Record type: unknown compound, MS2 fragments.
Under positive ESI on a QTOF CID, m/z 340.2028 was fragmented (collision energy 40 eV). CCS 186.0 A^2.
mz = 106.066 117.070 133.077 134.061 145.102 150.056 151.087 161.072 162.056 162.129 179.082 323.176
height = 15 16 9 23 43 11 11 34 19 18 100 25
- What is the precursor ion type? [M+H]+
- What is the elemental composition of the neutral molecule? C20H25N3O2
- Suggested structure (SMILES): CC1C(c2ccccc2)CCN1C(=O)c1ncoc1C1CCNCC1
